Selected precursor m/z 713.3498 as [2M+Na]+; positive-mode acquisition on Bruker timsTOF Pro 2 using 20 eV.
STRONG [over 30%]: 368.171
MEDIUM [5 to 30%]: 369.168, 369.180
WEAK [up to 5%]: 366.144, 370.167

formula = C17H23N5O3
precursor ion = C34H46N10NaO6+
